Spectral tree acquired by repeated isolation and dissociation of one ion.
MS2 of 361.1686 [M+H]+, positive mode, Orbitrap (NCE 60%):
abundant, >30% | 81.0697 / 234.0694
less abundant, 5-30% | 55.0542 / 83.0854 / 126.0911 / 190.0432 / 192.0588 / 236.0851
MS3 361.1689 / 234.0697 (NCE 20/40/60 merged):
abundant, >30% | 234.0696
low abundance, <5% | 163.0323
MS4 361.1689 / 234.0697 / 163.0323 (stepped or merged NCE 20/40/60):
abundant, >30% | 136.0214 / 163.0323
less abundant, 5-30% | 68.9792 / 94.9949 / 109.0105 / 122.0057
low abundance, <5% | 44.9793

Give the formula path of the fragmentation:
C18H25N4O2S+, minus C7H13NO gives C11H12N3OS+, minus C3H5NO gives C8H7N2S+
formula: C18H24N4O2S
smiles: NC1CCCC(C(=O)Nc2ccc3nc(N4CCOCC4)sc3c2)C1
